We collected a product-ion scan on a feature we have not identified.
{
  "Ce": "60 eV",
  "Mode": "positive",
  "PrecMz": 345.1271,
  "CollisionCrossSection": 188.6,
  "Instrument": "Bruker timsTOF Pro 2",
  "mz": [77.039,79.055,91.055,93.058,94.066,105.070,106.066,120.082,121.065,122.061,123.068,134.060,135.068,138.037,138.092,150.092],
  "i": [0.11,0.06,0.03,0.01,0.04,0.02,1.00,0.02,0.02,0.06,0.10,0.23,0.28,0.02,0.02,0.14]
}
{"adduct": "[M+H]+", "neutral_mass": "344.1195", "precursor_ion": "C18H21N2O3S+", "diagnostic_ions": "77.039 = phenyl", "formula": "C18H20N2O3S", "smiles": "C(=O)(CSCC(=O)Nc1ccccc1)Nc1cc(C)ccc1OC"}
